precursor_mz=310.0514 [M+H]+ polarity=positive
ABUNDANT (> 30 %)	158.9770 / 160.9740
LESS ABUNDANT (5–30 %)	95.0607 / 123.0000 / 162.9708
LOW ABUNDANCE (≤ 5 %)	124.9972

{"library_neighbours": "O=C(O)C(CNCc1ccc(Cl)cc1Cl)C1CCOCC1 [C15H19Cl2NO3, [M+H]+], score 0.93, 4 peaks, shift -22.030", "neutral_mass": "309.0436", "formula": "C14H13Cl2N3O", "fragments": "158.9770 C7H5Cl2+; 123.0000 C7H4Cl+; 95.0607 C5H7N2+", "smiles": "Cc1cnc(C(=O)N(C)Cc2ccc(Cl)c(Cl)c2)cn1", "name": "N-[(3,4-dichlorophenyl)methyl]-N,5-dimethylpyrazine-2-carboxamide", "instrument": "Bruker timsTOF Pro 2", "collision_energy": "40 eV", "ccs": "169.4"}
